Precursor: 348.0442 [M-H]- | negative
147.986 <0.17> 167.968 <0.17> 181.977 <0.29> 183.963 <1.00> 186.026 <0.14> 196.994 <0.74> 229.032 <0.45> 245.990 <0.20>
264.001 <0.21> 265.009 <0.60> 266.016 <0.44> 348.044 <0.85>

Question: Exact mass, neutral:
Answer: 349.0513
Question: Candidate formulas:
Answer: C13H12ClN7OS (+0.6 ppm), C9H13FN7O3PS (-2.1 ppm), C13H6F3N7O2 (-5.8 ppm), C8H14F3N5O3S2 (+7.0 ppm), C12H19Cl2F2NO2S (+9.5 ppm); 112 CHNOPSFCl formulas within 10 ppm
Question: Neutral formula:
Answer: C13H12ClN7OS
Question: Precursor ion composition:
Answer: C13H11ClN7OS-
Question: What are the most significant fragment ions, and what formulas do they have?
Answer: 266.016 C11H9ClN3OS-; 264.001 C11H7ClN3OS-; 245.990 C11H5ClN3S-; 183.963 C7H3ClNOS-; 167.968 C7H3ClNS-; 147.986 C7H2NOS-
Question: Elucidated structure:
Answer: Cn1nccc1C(=O)Nc1cc(Cl)ccc1Sc1nnnn1C
Question: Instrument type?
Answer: Bruker timsTOF Pro 2
Question: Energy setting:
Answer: stepped 20/40/60 eV
Question: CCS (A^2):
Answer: 175.8
